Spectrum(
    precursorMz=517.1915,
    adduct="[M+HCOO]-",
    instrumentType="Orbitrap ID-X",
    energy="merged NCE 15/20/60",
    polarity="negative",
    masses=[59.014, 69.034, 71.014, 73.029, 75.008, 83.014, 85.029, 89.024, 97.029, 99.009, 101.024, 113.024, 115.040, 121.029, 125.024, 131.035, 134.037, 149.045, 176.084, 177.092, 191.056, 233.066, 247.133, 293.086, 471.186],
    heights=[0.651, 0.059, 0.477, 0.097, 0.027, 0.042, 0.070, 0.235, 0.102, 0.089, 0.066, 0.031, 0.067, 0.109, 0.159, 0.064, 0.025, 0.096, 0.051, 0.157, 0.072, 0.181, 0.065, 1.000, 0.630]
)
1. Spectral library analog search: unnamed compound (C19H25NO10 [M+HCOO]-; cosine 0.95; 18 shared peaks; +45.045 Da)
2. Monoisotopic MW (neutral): 472.1945
3. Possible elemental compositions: C14H33ClF3N6O4P (-1.8 ppm), C15H28F3N8O4P (+2.1 ppm), C22H32O11 (-2.5 ppm); 122 CHNOPSFCl formulas within 5 ppm
4. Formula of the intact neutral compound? C22H32O11
5. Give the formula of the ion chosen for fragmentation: C23H33O13-
6. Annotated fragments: 471.186 C22H31O11-, 293.086 C11H17O9-, 59.014 C2H3O2-
7. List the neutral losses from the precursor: CH2O2 (formic acid from the adduct) to 471.186
8. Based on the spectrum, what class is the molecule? Organooxygen compounds / Carbohydrates and carbohydrate conjugates
9. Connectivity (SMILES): c1c(OC2OC(COC3OCC(O)(CO)C3O)C(O)C(O)C2O)ccc(O)c1CC=C(C)C
